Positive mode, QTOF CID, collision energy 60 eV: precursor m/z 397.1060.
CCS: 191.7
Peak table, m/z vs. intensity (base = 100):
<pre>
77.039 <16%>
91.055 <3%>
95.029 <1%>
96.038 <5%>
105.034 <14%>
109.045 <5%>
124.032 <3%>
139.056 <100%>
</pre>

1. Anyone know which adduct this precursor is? [M+H]+
2. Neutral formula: C18H21FN2O3S2
3. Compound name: 2-{[(3-fluoro-4-methoxyphenyl)methyl]sulfanyl}-5-(piperidine-1-sulfonyl)pyridine
4. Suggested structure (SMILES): COc1ccc(CSc2ccc(S(=O)(=O)N3CCCCC3)cn2)cc1F
